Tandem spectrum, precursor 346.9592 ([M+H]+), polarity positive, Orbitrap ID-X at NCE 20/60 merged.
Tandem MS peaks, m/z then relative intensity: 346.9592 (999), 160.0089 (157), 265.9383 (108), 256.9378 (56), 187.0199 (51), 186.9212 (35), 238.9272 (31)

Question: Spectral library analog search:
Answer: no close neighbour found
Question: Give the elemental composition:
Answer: C13H7BrN4OS
Question: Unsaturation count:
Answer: 12
Question: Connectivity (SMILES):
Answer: Brc1ccc(-c2ccnc3nc(-c4ccco4)nn23)s1
